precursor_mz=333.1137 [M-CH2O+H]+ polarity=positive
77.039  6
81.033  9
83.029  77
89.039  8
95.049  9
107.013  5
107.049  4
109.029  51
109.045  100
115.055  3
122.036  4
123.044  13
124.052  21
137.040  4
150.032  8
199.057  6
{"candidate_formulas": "C19H19FO6 (+1.2 ppm), C13H20F2N6S2 (+3.0 ppm), C9H18ClF3N8O2 (-6.5 ppm); 111 CHNOPSFCl formulas within 10 ppm", "formula": "C19H19FO6", "diagnostic_ions": "109.045 = fluorobenzyl; 77.039 = phenyl", "smiles": "COc1ccc(OCCC(=O)OCc2cc(F)cc3c2OCOC3)cc1", "instrument": "Bruker timsTOF Pro 2", "collision_energy": "60 eV", "ccs": "173.8"}
